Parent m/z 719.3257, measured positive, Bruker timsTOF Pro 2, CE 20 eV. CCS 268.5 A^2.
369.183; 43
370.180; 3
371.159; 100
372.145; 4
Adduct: [2M+Na]+
Formula: C18H24N2O5
